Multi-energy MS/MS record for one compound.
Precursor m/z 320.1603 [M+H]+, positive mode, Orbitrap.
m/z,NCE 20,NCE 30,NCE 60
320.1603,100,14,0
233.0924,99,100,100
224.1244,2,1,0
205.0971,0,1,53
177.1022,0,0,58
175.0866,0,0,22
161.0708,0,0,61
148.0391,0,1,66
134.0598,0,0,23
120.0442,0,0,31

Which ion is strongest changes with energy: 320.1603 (C16H22N3O4+) at the low end, 233.0924 (C12H13N2O3+) at the high end.
Q: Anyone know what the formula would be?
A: C16H21N3O4
Q: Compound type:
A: Benzene and substituted derivatives / Benzoic acids and derivatives
Q: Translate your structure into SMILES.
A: Nc1cc(C(=O)N2CCOCC2)cc(C(=O)N2CCOCC2)c1
